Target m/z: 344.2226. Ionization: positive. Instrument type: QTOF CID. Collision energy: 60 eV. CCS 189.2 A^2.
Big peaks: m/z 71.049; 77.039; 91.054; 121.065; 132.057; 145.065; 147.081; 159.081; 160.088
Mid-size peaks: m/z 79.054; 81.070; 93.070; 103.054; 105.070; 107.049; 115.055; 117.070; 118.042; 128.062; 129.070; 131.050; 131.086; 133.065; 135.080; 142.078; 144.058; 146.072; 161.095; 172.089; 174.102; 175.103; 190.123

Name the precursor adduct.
[M+H]+
Formula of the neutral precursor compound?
C21H29NO3
Putative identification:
rac-3-(3-methoxyphenyl)-2,2-dimethyl-1-[(1R,2R)-2-(oxolan-2-yl)cyclopropanecarbonyl]pyrrolidine
Canonical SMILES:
COc1cccc(C2CCN(C(=O)C3CC3C3CCCO3)C2(C)C)c1
